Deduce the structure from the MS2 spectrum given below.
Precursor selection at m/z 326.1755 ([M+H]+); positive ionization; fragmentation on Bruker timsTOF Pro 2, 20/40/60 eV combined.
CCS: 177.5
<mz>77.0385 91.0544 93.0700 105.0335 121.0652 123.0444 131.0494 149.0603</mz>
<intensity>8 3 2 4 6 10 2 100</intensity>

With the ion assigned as [M+H]+, the free molecule has mass 326.1755 - 1.0073 = 325.1682.
30 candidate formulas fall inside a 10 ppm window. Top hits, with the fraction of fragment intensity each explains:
C20H23NO3 +1.3 ppm, 100%
C17H24FNO4 -2.2 ppm, 100%
C14H24N5O2P +4.5 ppm, 100%
Equal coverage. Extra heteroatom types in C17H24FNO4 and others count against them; C20H23NO3 stands (+1.3 ppm, RDBE 10).
Fragment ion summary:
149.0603 C9H9O2+, loss of C11H15NO
123.0444 C7H7O2+, loss of C13H17NO
121.0652 C8H9O+, loss of C12H15NO2
105.0335 C7H5O+, loss of C13H19NO2
91.0544 C7H7+, loss of C13H17NO3; benzyl/tropylium
77.0385 C6H5+, loss of C14H19NO3; phenyl
Product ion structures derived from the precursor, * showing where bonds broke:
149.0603 *Cc1ccc2c(c1)OCCO2
121.0652 *COC(*)c1ccccc1
105.0335 *OC(*)c1ccccc1
91.0544 *C(*)c1ccccc1
The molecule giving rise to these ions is c1ccc(C2OCCC2CNCc2ccc3c(c2)OCCO3)cc1 (C20H23NO3).
